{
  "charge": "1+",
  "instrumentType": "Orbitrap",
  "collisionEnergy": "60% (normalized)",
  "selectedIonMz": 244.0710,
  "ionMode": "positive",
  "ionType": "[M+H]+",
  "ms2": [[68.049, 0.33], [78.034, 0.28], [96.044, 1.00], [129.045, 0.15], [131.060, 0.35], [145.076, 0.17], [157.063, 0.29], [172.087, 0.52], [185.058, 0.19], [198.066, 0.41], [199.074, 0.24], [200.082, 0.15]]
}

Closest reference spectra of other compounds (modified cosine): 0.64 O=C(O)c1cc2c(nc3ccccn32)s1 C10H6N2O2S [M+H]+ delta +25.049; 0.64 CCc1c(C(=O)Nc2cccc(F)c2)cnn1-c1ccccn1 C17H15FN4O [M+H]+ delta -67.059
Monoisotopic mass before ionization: 243.0644
Formula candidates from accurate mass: C9H13ClF3NO (-0.2 ppm), C10H11F2N3S (-1.9 ppm), C7H18ClN3S2 (+2.7 ppm), C12H9N3O3 (-2.7 ppm), C12H12ClF2N (+4.5 ppm); 8 CHNOPSFCl formulas within 5 ppm
Based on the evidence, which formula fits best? C12H9N3O3
What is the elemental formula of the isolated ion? C12H10N3O3+
Structure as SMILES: c12cc(C(=O)O)n(C)c1nc1ccccn1c2=O
